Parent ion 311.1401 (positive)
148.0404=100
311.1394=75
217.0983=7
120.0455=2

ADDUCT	[M+H]+
NEUTRAL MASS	310.1317
FORMULA	C18H18N2O3
RDBE	11
GROUPS	amide, benzene ring, pyrrolidine
SMILES	NC(=O)c1cccc(C(=O)N2CCC(Oc3ccccc3)C2)c1
INSTRUMENT	Bruker timsTOF Pro 2
COLLISION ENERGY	20 eV
CCS	176.7
